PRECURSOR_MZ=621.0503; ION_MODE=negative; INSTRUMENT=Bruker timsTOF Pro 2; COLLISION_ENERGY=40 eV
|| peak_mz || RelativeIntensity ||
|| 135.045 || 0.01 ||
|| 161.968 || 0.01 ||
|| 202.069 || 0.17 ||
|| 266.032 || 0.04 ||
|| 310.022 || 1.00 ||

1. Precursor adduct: [2M-H]-
2. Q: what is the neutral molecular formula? C13H13NO4S2
3. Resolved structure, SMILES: O=C(O)c1cccc(CCNS(=O)(=O)c2cccs2)c1
